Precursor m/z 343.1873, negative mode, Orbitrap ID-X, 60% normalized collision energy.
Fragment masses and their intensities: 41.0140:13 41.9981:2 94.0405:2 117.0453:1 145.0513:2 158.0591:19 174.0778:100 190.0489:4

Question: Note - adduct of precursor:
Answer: [M-H]-
Question: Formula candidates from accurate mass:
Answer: C16H28N2O6 (-0.5 ppm), C12H24F4N6O (-0.6 ppm), C25H25F (+1.6 ppm), C17H26F6 (+2.1 ppm), C17H24N6O2 (-4.4 ppm); 19 CHNOPSFCl formulas within 5 ppm
Question: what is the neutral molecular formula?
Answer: C17H24N6O2
Question: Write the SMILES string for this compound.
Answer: COCCC1(NC(=O)NCc2nc(-c3ccccn3)n[nH]2)CCCC1
